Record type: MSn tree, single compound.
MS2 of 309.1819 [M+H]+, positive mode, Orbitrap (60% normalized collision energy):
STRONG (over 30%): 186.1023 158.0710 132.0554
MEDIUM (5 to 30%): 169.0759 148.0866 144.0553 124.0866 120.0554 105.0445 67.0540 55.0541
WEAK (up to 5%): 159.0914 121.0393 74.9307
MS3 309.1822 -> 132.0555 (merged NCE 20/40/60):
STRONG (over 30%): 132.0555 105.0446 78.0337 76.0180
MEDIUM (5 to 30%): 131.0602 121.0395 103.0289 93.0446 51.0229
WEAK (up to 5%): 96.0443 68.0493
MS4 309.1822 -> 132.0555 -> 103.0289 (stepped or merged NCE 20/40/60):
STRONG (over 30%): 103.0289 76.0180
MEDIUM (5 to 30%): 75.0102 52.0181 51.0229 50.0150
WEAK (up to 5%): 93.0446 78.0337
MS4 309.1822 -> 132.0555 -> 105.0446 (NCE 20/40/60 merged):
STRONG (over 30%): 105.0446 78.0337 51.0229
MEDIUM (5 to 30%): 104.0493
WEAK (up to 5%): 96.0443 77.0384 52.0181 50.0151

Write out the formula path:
C17H21N6+ -(C10H15N3)-> C7H6N3+ -(CH3N)-> C6H3N2+
C17H21N6+ -(C10H15N3)-> C7H6N3+ -(CHN)-> C6H5N2+
Question: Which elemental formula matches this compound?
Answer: C17H20N6
Question: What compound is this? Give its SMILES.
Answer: Cc1cnc(N(C)C2CCCN(c3ncccc3C#N)C2)nc1
Question: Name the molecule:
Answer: 2-{3-[methyl(5-methylpyrimidin-2-yl)amino]piperidin-1-yl}pyridine-3-carbonitrile
